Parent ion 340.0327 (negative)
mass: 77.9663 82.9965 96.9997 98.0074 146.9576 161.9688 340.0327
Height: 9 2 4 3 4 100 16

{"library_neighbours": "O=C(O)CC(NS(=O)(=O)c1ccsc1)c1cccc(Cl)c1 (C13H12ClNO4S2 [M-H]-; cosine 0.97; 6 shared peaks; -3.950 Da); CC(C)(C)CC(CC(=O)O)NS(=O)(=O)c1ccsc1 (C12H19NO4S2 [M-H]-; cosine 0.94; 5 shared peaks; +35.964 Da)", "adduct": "[M-H]-", "formula": "C14H15NO5S2", "precursor_ion": "C14H14NO5S2-", "smiles": "c1cc(S(=O)(=O)NC(CC(=O)O)c2ccc(OC)cc2)cs1", "instrument": "Bruker timsTOF Pro 2", "collision_energy": "stepped 20/40/60 eV", "ccs": "173.9"}
